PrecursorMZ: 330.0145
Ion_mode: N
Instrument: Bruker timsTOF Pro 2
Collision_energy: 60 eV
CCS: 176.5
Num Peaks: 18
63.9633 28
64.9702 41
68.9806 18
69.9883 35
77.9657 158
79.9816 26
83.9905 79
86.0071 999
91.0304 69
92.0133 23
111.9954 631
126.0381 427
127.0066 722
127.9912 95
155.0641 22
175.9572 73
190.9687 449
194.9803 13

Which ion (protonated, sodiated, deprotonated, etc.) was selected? [M-H]-
Neutral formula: C12H14ClN3O2S2
Compound: 5-chloro-N-{[2-(propan-2-yl)-1,3-thiazol-4-yl]methyl}pyridine-3-sulfonamide
Output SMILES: CC(C)c1nc(CNS(=O)(=O)c2cncc(Cl)c2)cs1
